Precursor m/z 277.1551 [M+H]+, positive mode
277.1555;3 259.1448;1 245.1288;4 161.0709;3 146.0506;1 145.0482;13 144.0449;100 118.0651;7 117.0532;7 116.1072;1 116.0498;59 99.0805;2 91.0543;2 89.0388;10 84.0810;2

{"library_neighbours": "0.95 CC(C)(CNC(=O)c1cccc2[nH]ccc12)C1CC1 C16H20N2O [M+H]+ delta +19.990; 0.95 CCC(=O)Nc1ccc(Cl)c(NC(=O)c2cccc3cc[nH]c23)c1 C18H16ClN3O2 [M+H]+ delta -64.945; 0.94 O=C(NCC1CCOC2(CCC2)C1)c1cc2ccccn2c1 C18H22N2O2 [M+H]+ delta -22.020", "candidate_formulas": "C15H20N2O3 (+1.6 ppm), C13H25O4P (-4.4 ppm), C9H21N6O2P (+5.3 ppm); 13 CHNOPSFCl formulas within 10 ppm", "formula": "C15H20N2O3", "fragments": "245.1288 C14H17N2O2+; 161.0709 C9H9N2O+; 144.0449 C9H6NO+; 118.0651 C8H8N+; 116.0498 C8H6N+", "neutral_losses": "CH4O (methanol) to 245.1288", "groups": "amide; alcohol; methoxy; benzene ring; indole", "name": "N-(4-hydroxy-1-methoxy-2-methylbutan-2-yl)-1H-indole-5-carboxamide", "smiles": "COCC(C)(CCO)NC(=O)c1ccc2[nH]ccc2c1", "instrument": "Bruker timsTOF Pro 2", "collision_energy": "20/40/60 eV combined", "ccs": "164.9"}
